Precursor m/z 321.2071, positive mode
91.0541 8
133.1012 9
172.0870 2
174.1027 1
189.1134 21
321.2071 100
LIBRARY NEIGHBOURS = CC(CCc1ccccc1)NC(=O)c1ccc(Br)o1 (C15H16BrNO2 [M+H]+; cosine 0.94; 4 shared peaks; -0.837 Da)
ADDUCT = [M+H]+
FORMULA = C20H24N4
FRAGMENTS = 189.1134 C10H13N4+, 133.1012 C10H13+, 91.0541 C7H7+
SMILES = Cc1nccn1-c1ncccc1CNC(c1ccccc1)C(C)C
INSTRUMENT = Orbitrap ID-X
COLLISION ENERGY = 20% (normalized)
